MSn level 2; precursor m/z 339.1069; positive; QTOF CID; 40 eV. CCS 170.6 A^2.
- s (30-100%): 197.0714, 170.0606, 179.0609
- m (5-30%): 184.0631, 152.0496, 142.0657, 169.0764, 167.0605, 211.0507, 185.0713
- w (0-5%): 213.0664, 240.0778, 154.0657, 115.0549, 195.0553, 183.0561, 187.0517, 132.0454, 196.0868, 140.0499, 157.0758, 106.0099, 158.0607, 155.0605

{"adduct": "[M+H]+", "formula": "C15H13F3N4O2", "smiles": "N#CC1CN(C(=O)NCC(F)(F)F)CC12C(=O)Nc1ccccc12"}
